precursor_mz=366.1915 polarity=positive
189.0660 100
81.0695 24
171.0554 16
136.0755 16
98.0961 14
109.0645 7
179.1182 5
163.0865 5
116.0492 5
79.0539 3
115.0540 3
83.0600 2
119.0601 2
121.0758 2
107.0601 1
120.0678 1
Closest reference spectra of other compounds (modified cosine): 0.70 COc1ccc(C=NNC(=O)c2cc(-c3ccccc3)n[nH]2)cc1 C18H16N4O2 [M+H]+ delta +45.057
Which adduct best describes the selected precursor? [M+H]+
If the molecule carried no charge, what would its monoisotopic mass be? 365.1852
Molecular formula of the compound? C20H23N5O2
Top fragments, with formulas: 189.0660 C10H9N2O2+; 171.0554 C10H7N2O+; 81.0695 C6H9+
Proper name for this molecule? N-[1-(3-ETHYL-1,2,4-OXADIAZOL-5-YL)CYCLOHEXYL]-3-PHENYL-1H-PYRAZOLE-5-CARBOXAMIDE
Write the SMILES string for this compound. CCc1noc(C2(NC(=O)c3cc(-c4ccccc4)n[nH]3)CCCCC2)n1
Instrument: Orbitrap ID-X
CE: 60% (normalized)
